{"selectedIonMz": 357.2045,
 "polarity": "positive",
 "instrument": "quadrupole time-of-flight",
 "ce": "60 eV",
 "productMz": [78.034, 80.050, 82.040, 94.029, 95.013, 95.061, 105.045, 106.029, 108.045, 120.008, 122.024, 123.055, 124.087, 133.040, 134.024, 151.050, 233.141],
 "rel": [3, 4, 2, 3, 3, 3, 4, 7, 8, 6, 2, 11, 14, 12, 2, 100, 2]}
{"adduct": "[M+H]+", "formula": "C18H24N6O2", "smiles": "C(N)(=O)c1cc(C(=O)N2CCCCC2c2nnc3n2CCCC3)n(C)c1"}
